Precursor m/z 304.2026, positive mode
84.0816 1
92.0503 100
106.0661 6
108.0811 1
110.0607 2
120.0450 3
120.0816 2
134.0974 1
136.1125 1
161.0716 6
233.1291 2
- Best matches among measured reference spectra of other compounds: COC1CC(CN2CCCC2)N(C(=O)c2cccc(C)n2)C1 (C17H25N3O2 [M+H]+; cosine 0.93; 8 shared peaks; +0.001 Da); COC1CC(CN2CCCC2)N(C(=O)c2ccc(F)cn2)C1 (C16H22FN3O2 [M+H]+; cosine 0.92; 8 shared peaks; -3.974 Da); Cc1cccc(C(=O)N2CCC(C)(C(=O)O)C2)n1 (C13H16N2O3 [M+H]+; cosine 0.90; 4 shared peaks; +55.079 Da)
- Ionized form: [M+H]+
- Elemental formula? C17H25N3O2
- Give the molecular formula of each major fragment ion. 161.0716 C9H9N2O+; 106.0661 C7H8N+; 92.0503 C6H6N+
- Contained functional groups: amide; methoxy; tertiary amine; pyridine; pyrrolidine
- Write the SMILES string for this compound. N1(C(=O)c2ncccc2C)CC(OC)CC1CN1CCCC1
- Instrument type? Bruker timsTOF Pro 2
- Which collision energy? 60 eV
- Collision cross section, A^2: 171.5
